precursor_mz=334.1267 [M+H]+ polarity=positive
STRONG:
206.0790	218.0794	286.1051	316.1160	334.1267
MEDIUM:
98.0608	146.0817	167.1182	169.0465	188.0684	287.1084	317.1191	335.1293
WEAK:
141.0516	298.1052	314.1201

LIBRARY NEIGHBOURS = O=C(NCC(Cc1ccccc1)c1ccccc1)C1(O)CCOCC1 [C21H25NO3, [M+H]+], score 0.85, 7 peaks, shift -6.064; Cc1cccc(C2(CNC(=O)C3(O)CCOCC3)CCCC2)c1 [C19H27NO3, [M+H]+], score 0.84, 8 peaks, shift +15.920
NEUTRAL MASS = 333.1188
FORMULA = C15H18F3NO4
SMILES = O=C(NC(CO)c1ccccc1C(F)(F)F)C1(O)CCOCC1
INSTRUMENT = Bruker timsTOF Pro 2
COLLISION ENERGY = 20 eV
CCS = 170.4
